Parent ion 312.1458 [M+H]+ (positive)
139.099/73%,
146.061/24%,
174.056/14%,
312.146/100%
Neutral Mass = 311.1382
Formula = C16H17N5O2
Smiles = O=C(CN1Cc2ccccc2C1=O)Nc1nnc2n1CCCC2
Instrument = Bruker timsTOF Pro 2
Collision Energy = 20 eV
Ccs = 172.3
